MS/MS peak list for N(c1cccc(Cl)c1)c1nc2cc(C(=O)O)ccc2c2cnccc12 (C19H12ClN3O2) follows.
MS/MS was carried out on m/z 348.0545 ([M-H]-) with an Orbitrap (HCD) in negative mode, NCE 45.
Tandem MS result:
[
267.0786|13% (C18H9N3-)
268.0867|90% (C18H10N3-)
277.0525|14%
300.0762|13%
304.0634|100% (C18H11ClN3-)
348.0530|88% (C19H11ClN3O2-)
]
